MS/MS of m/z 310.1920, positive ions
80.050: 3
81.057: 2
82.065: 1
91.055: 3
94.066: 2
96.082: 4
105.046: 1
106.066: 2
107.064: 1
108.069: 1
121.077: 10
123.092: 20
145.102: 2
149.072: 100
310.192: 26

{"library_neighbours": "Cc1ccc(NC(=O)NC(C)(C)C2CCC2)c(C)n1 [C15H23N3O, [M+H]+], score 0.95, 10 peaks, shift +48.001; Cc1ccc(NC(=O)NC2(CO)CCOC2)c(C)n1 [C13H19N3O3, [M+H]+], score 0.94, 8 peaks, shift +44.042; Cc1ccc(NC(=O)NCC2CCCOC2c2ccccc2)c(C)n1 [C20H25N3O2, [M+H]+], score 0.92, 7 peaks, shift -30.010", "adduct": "[M+H]+", "candidate_formulas": "C19H23N3O (+2.0 ppm), C11H27N5O3S (+4.1 ppm), C14H23F4N3 (+6.2 ppm), C12H28N3O4P (+9.6 ppm); 16 CHNOPSFCl formulas within 10 ppm", "formula": "C19H23N3O", "name": "1-(1-cyclopropyl-2-phenylethyl)-3-(2,6-dimethylpyridin-3-yl)urea", "smiles": "c1cccc(CC(NC(=O)Nc2ccc(C)nc2C)C2CC2)c1", "instrument": "Bruker timsTOF Pro 2", "collision_energy": "stepped 20/40/60 eV", "ccs": "177.9"}
